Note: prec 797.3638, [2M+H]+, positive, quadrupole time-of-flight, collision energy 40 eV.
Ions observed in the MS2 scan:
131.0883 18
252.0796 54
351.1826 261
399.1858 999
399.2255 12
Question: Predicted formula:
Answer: C21H26N4O2S
Question: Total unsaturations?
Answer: 11
Question: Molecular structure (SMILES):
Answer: CCC(CC)(CNC(=O)c1cccc(-c2c[nH]c3nc(=O)n(C)c-3c2)c1)SC
